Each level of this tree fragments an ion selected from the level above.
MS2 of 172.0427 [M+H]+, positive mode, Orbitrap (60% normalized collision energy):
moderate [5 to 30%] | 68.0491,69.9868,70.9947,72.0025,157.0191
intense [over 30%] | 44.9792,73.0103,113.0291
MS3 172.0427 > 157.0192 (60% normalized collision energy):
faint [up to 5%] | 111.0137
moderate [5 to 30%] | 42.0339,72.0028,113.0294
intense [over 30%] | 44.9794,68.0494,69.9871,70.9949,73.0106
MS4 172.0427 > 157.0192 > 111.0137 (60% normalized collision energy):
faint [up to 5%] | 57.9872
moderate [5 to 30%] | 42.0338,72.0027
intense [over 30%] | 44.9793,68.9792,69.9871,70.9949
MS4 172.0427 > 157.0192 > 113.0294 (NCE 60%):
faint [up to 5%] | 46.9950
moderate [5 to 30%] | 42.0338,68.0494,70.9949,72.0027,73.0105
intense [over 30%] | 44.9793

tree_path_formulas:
C7H10NO2S+ -(CH3)-> C6H7NO2S+ -(CH2O2)-> C5H5NS+
C7H10NO2S+ -(CH3)-> C6H7NO2S+ -(CO2)-> C5H7NS+
Formula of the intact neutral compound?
C7H9NO2S
Any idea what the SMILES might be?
CCc1nc(C)c(C(=O)O)s1
